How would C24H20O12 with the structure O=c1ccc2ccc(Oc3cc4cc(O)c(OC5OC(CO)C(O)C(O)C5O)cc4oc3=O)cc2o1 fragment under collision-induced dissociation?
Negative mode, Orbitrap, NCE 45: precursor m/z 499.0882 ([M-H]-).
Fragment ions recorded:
<5%: 190.9979 [C9H3O5-], 281.0449, 309.0402 [C17H9O6-], 336.0273 [C18H8O7-] | 5-30%: 192.0058 [C9H4O5-] | >30%: 337.0354 [C18H9O7-]
